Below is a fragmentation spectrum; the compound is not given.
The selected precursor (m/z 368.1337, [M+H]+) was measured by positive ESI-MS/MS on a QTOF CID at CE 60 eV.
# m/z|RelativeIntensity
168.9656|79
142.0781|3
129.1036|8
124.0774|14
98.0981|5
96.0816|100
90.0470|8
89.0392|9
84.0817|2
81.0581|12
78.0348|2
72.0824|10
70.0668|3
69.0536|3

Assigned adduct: [M+H]+. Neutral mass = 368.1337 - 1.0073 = 367.1264 Da.
Elemental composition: C17H26BrN3O, +1.4 ppm, RDBE 6.
Product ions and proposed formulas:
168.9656 C7H6Br+, loss of C10H21N3O
129.1036 C6H13N2O+, loss of C11H14BrN
124.0774 C7H10NO+, loss of C10H17BrN2
96.0816 C6H10N+, loss of C11H17BrN2O
89.0392 C7H5+, loss of C10H22BrN3O
81.0581 C5H7N+, loss of C12H20BrN2O
72.0824 C4H10N+, loss of C13H17BrN2O
Annotation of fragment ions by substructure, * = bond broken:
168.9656 *Cc1cccc(Br)c1
124.0774 *C(=O)CN1CCC(*)CC1
96.0816 *CN1CCC(*)CC1
89.0392 *Cc1cccc(*)c1
Identified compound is 2-(4-{[(3-bromophenyl)methyl]amino}piperidin-1-yl)-N-propylacetamide; C17H26BrN3O; CCCNC(=O)CN1CCC(NCc2cccc(Br)c2)CC1
